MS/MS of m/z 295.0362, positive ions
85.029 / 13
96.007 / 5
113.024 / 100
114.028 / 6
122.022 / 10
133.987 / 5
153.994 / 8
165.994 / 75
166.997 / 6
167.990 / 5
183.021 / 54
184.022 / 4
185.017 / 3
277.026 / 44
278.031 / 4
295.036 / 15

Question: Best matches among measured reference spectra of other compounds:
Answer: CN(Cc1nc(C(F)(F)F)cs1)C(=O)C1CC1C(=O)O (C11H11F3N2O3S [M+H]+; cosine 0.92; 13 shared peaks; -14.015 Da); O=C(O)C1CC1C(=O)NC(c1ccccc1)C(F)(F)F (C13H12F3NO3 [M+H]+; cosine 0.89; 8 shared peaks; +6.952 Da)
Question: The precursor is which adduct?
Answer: [M+H]+
Question: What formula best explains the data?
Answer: C10H9F3N2O3S
Question: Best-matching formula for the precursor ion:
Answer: C10H10F3N2O3S+
Question: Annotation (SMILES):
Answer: O=C(O)C1CC1C(=O)NCc1nc(C(F)(F)F)cs1
Question: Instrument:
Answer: Bruker timsTOF Pro 2
Question: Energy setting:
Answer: 20/40/60 eV combined
Question: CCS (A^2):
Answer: 161.1
